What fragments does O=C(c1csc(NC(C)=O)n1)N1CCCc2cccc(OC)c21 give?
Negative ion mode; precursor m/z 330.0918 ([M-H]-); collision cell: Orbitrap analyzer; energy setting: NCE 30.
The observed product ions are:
peaks = {
    83.025: 0.085,
    197.071: 0.095,
    214.074: 0.141,
    214.098: 0.220,
    228.036: (0.467, "C12H8N2OS-"),
    229.043: (0.397, "C12H9N2OS-"),
    231.059: (0.085, "C12H11N2OS-"),
    255.047: 0.995,
    256.055: (0.359, "C13H10N3OS-"),
    271.054: (1.000, "C14H11N2O2S-"),
    298.065: (0.725, "C15H12N3O2S-"),
    330.091: (0.114, "C16H16N3O3S-")
}
